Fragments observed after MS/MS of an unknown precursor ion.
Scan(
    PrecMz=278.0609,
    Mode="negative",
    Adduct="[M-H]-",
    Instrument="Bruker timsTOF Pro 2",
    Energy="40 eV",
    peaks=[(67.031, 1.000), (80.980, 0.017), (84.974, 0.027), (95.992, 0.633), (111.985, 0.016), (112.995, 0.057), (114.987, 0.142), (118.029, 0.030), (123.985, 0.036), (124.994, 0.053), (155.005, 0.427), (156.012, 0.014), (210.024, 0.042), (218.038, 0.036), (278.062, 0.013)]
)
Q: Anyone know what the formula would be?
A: C12H13N3O3S
Q: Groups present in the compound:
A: ester; amide; methoxy; thiophene; pyrazole
Q: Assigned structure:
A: COC(=O)c1csc(NC(=O)CCn2cccn2)c1
